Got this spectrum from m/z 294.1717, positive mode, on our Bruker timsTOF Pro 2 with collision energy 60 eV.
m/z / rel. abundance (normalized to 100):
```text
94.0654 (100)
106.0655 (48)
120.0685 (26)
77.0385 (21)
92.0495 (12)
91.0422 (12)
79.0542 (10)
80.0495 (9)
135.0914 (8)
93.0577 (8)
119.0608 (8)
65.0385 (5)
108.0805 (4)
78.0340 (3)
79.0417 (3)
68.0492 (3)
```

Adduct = [M+H]+
Formula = C17H19N5
Groups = aniline nitrogen; benzene ring; pyridine; pyrimidine
Smiles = Cc1ccc2ncnc(NCc3cccc(N(C)C)n3)c2c1
